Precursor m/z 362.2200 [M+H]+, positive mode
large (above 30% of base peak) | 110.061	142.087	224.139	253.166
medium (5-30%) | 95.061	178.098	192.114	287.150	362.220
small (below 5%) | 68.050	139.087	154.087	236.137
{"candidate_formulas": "C12H29F2N5O5 (-2.6 ppm), C18H27N5O3 (+3.7 ppm), C16H29F2N5S (+4.3 ppm), C12H28N9O2P (+6.5 ppm), C17H32ClF4N (-8.9 ppm); 25 CHNOPSFCl formulas within 10 ppm", "formula": "C18H27N5O3", "fragments": "287.150 C15H19N4O2+; 253.166 C12H21N4O2+; 224.139 C11H18N3O2+; 192.114 C10H14N3O+; 178.098 C9H12N3O+; 142.087 C7H12NO2+; 110.061 C6H8NO+; 95.061 C5H7N2+", "rdbe": "8", "smiles": "COCCN1C(=O)CC(CNCc2c(C)noc2C)C1c1cnn(C)c1", "instrument": "Bruker timsTOF Pro 2", "collision_energy": "20 eV", "ccs": "187.4"}
